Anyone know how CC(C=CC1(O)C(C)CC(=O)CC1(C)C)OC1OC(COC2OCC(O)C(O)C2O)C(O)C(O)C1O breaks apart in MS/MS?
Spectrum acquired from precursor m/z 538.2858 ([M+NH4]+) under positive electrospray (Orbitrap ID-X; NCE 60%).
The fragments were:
#m/z	intensità	assegnazione
55.0541	18.7	C4H7+
69.0333	46.6	C4H5O+
83.0489	42.4	C5H7O+
85.0281	36.4	C4H5O2+
87.0438	20.3	C4H7O2+
97.0282	30.2	C5H5O2+
107.0853	100.0	C8H11+
111.0801	20.2	C7H11O+
133.1011	22.0	C10H13+
151.1117	16.6	C10H15O+
153.0909	18.3	C9H13O2+
191.1429	23.7	C13H19O+
